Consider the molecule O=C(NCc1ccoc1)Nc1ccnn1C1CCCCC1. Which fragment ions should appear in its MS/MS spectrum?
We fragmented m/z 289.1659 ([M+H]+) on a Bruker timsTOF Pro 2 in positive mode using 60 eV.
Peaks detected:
#m/e  I(rel)
81.034  999
84.056  73
96.056  118
110.036  90
122.035  59
Ion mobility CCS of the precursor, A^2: 166.5
